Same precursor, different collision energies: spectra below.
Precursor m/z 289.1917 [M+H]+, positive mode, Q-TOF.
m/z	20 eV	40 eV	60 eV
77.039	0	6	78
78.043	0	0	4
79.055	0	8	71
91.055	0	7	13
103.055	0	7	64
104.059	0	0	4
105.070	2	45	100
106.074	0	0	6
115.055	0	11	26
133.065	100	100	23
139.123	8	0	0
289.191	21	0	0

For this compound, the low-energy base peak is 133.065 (C9H9O+) and the high-energy base peak is 105.070 (C8H9+).
Q: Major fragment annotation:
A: 133.065 C9H9O+, 115.055 C9H7+, 105.070 C8H9+, 103.055 C8H7+, 91.055 C7H7+, 79.055 C6H7+, 77.039 C6H5+
Q: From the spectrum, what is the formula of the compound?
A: C17H24N2O2
Q: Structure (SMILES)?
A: CCc1ccccc1C(=O)N1CCCC(CC(N)=O)CC1
